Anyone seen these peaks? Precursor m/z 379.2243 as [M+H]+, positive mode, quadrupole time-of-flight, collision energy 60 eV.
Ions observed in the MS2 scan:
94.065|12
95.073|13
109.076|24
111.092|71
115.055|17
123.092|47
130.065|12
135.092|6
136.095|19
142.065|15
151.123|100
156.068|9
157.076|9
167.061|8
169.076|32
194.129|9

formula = C21H26N6O
name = 1-phenyl-N-[1-(1,3,5-trimethyl-1H-pyrazol-4-yl)propyl]-1H,4H,5H,6H-pyrrolo[3,4-c]pyrazole-5-carboxamide
smiles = CCC(NC(=O)N1Cc2cnn(-c3ccccc3)c2C1)c1c(C)nn(C)c1C
